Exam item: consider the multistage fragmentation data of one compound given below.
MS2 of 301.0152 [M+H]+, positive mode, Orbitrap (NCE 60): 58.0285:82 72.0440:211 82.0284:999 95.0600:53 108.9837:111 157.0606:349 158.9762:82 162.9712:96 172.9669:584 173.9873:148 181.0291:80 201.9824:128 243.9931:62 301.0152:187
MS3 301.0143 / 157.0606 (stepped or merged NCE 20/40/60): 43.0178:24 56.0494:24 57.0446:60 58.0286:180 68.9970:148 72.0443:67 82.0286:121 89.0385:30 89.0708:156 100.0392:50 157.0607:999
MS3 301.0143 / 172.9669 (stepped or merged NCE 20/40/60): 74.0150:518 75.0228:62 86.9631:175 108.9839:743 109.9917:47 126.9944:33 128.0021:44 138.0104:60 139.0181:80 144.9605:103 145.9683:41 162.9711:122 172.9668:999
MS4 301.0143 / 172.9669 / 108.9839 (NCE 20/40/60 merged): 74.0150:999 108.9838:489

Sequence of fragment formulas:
C12H11Cl2N2O3+, minus C6H2Cl2 gives C6H9N2O3+
FORMULA: C12H10Cl2N2O3
SMILES: Cn1c(Oc2ccc(Cl)c(Cl)c2)cc(=O)n(C)c1=O
